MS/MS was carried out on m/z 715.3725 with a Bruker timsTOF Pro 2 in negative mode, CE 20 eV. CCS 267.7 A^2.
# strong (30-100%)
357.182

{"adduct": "[2M-H]-", "neutral_mass": "358.1893", "formula": "C20H26N2O4", "fragments": "357.182 C20H25N2O4-"}
